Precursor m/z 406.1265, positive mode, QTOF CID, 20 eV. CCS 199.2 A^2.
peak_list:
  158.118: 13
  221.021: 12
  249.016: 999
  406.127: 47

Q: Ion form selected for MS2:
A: [M+H]+
Q: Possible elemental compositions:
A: C19H23N3O3S2 (+2.8 ppm), C21H21F2NO3S (-4.4 ppm), C16H21F2N3O5S (+5.5 ppm), C27H16FNO2 (+6.7 ppm), C19H26ClF2NS2 (+7.2 ppm); 157 CHNOPSFCl formulas within 10 ppm
Q: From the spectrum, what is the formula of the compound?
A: C19H23N3O3S2
Q: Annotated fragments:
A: 249.016 C11H9N2OS2+
Q: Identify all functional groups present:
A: ester, amide, thioether, piperidine, thiophene, pyrimidine
Q: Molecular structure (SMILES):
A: CCOC(=O)C1CCN(C(=O)CSc2ncnc3sc4c(c23)CCC4)CC1
